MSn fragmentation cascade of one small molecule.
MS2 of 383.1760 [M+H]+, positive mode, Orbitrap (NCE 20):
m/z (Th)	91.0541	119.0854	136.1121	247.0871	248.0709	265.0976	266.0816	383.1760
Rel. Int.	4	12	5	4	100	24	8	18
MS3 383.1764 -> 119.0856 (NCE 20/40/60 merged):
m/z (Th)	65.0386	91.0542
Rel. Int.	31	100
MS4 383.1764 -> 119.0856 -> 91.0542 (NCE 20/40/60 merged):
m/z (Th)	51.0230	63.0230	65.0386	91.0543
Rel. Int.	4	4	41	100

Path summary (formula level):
C25H23N2O2+ -(C16H12N2O2)-> C9H11+ -(C2H4)-> C7H7+
Question: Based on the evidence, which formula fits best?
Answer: C25H22N2O2
Question: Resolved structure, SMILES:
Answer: CCC(NC(=O)c1c(O)c(-c2ccccc2)nc2ccccc12)c1ccccc1
